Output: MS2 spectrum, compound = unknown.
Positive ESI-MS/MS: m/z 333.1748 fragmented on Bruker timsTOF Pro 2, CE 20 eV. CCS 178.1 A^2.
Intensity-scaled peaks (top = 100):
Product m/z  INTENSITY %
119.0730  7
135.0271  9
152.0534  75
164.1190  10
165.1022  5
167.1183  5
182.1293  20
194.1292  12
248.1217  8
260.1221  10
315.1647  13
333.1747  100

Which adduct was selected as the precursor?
[M+H]+
Neutral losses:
H2O (water) to 315.1647
Neutral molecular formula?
C17H24N4OS
Annotated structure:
CCn1ccnc1C1OCCC1NCc1cnc(C2CCC2)s1
Proper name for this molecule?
(2S,3S)-N-[(2-cyclobutyl-1,3-thiazol-5-yl)methyl]-2-(1-ethyl-1H-imidazol-2-yl)oxolan-3-amine
